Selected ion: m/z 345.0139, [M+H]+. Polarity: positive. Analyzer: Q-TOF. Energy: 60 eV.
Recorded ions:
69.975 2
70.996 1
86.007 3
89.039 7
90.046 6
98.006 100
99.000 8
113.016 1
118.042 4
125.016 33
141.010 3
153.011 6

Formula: C13H13ClN2O3S2
Smiles: CN(Cc1nccs1)S(=O)(=O)c1cc(Cl)cc2c1OCC2
